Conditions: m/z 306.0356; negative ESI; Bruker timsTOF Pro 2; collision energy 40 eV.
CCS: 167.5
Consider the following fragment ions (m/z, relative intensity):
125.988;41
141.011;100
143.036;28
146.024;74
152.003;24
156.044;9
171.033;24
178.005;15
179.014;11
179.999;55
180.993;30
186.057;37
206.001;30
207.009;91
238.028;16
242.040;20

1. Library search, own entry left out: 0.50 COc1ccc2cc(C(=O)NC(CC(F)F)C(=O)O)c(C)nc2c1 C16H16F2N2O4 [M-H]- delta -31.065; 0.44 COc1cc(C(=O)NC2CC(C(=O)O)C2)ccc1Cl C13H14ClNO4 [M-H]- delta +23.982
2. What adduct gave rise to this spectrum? [M-H]-
3. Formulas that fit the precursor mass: C14H14NO3PS (-1.1 ppm), C12H12ClF2NO4 (+1.9 ppm), C12H15ClFNO3S (-5.4 ppm), C9H12ClFN5O2P (+9.0 ppm); 73 CHNOPSFCl formulas within 10 ppm
4. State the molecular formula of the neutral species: C12H12ClF2NO4
5. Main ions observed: 146.024 C8H4NO2-; 141.011 C7H6ClO-; 125.988 C6H3ClO-
6. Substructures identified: carboxylic acid; amide; methoxy; benzene ring; aryl chloride
7. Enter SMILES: COc1cc(C(=O)NC(CC(F)F)C(=O)O)ccc1Cl
